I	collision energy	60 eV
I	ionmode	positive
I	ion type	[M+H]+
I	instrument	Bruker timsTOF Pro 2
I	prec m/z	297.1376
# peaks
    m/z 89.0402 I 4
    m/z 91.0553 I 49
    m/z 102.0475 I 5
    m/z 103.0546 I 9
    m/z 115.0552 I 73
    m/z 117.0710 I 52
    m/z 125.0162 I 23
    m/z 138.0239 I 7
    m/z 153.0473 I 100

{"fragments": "153.0473 C9H10Cl+; 125.0162 C7H6Cl+; 117.0710 C9H9+; 115.0552 C9H7+; 91.0553 C7H7+", "diagnostic_ions": "125.0162 = chlorobenzyl; 91.0553 = benzyl/tropylium", "formula": "C15H21ClN2O2", "groups": "amide; methoxy; tertiary amine; benzene ring; pyrrolidine; aryl chloride", "smiles": "COC1CC(C(N)=O)N(Cc2c(C)cc(Cl)cc2C)C1", "name": "(2S,4S)-1-[(4-chloro-2,6-dimethylphenyl)methyl]-4-methoxypyrrolidine-2-carboxamide"}
